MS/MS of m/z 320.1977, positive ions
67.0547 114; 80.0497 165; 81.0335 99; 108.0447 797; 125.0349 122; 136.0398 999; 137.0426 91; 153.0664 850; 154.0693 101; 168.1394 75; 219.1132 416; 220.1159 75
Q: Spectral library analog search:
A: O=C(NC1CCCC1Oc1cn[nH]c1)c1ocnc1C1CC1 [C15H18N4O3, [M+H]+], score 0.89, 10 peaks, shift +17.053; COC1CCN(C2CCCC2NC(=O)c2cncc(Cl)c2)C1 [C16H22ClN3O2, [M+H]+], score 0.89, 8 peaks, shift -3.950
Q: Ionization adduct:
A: [M+H]+
Q: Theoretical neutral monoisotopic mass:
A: 319.1896
Q: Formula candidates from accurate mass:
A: C17H25N3O3 (+2.6 ppm), C17H25F4N (-5.9 ppm), C17H28ClF2N (+8.1 ppm), C22H25NO (-10.0 ppm); 17 CHNOPSFCl formulas within 10 ppm
Q: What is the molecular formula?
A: C17H25N3O3
Q: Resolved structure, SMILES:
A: COC1CCN(C2CCCC2NC(=O)c2ocnc2C2CC2)C1
Q: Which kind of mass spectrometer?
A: Bruker timsTOF Pro 2
Q: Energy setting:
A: 40 eV
Q: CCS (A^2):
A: 178.5
